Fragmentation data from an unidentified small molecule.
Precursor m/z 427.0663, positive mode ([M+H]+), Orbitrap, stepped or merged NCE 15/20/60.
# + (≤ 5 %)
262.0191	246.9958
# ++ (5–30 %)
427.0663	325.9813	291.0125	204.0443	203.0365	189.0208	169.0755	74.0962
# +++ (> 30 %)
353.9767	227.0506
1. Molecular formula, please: C17H19ClN4O3S2
2. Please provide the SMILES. CCN(CC)C(=O)CSc1ncc2c(n1)-c1cc(Cl)ccc1N(C)S2(=O)=O
